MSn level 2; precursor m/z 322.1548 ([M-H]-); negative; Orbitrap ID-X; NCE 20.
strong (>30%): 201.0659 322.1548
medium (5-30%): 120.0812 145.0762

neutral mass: 323.1634
fragments: 201.0659 C11H9N2O2-, 145.0762 C9H9N2-, 120.0812 C8H10N-
formula: C19H21N3O2
rdbe: 11
groups: lactam; urea; benzene ring
smiles: Cc1cc(C)cc(NC(=O)NC2CCN(c3ccccc3)C2=O)c1
name: 1-(3,5-DIMETHYLPHENYL)-3-(2-OXO-1-PHENYLPYRROLIDIN-3-YL)UREA
